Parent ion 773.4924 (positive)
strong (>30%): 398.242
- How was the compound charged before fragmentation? [2M+Na]+
- Monoisotopic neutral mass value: 375.2522
- MolecularFormula: C21H33N3O3
- IHD? 7
- Which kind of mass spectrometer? Bruker timsTOF Pro 2
- Which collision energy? 20/40/60 eV combined
- Collision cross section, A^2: 274.8
